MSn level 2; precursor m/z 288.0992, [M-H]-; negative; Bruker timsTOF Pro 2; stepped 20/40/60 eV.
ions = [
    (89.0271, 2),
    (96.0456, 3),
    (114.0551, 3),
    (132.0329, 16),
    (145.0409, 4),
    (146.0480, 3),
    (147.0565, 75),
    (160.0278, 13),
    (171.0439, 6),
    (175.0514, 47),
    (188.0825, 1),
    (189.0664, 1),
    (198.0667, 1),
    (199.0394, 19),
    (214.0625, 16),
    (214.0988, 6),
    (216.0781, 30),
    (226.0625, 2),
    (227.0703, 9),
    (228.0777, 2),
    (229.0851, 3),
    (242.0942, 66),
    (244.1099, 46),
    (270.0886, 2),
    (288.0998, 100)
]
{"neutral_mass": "289.1063", "candidate_formulas": "C14H15N3O4 (+0.8 ppm), C10H22F2NO2PS (-4.2 ppm), C17H14F3N (-4.7 ppm), C8H17F2N3O6 (-7.1 ppm), C10H21ClFNO5 (-9.5 ppm); 31 CHNOPSFCl formulas within 10 ppm", "formula": "C14H15N3O4", "fragments": "244.1099 C13H14N3O2-; 242.0942 C13H12N3O2-; 216.0781 C11H10N3O2-; 214.0625 C11H8N3O2-; 175.0514 C9H7N2O2-; 160.0278 C8H4N2O2-; 147.0565 C8H7N2O-; 132.0329 C7H4N2O-", "smiles": "Cn1c(=O)[nH]c2ccc(C(=O)N3CCCC3C(=O)O)cc21"}
